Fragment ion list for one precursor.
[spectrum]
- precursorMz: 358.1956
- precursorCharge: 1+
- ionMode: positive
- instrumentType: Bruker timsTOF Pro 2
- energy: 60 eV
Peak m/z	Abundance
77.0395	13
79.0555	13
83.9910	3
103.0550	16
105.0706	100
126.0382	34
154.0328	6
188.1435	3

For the [M+H]+ case the neutral comes to 358.1956 - 1.0073 = 357.1883 Da.
45 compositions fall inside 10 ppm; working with C20H27N3OS (+2.4 ppm; RDBE 9).
Diagnostic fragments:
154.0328 C7H8NOS+, loss of C13H20N2
126.0382 C6H8NS+, loss of C14H20N2O
105.0706 C8H9+, loss of C12H19N3OS
103.0550 C8H7+, loss of C12H21N3OS
79.0555 C6H7+, loss of C14H21N3OS
77.0395 C6H5+, loss of C14H23N3OS; phenyl
Compound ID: N-[1-(2-phenylethyl)piperidin-4-yl]-2-propyl-1,3-thiazole-5-carboxamide; molecular formula C20H27N3OS; SMILES CCCc1ncc(C(=O)NC2CCN(CCc3ccccc3)CC2)s1
